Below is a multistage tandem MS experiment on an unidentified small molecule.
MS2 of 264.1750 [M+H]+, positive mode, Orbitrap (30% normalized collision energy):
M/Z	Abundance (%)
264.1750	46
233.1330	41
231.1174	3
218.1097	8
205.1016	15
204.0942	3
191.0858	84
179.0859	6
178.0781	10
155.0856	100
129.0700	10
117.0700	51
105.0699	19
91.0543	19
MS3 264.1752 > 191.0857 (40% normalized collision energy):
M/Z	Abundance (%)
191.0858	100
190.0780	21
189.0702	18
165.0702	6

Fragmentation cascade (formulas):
C19H22N+ -(C4H11N)-> C15H11+
Composition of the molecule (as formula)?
C19H21N
How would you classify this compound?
Dibenzocycloheptenes
Assigned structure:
CNCCCC1c2ccccc2C=Cc2ccccc21
Compound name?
protriptyline
